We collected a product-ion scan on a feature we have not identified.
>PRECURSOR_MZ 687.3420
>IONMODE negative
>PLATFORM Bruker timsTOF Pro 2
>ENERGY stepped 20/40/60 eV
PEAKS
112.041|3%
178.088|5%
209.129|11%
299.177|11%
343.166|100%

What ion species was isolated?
[2M-H]-
If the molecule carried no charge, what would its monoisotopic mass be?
344.1736
Which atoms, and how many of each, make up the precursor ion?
C38H47N4O8-
Which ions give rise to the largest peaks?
343.166 C19H23N2O4-, 299.177 C18H23N2O2-, 209.129 C11H17N2O2-
Can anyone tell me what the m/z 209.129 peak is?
C11H17N2O2-
Identify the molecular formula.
C19H24N2O4
SMILES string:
CN(Cc1ccc(C(=O)O)cc1)C(=O)C1CC(=O)N(C2CCCC2)C1
